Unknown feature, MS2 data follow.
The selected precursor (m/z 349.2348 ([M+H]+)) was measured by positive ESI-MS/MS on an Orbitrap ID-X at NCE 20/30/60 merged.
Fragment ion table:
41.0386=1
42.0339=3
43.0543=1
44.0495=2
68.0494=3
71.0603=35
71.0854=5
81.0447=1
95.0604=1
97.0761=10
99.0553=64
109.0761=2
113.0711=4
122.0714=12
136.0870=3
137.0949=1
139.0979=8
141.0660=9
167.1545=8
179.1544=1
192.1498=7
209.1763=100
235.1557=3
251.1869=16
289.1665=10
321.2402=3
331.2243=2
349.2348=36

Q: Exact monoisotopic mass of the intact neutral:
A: 348.2274
Q: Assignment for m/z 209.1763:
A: C11H21N4+
Q: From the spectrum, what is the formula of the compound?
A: C17H28N6O2
Q: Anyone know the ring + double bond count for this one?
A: 7
Q: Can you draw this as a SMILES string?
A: CCCCCn1nc(C)c(C=NNC(=O)CC2NCCNC2=O)c1C
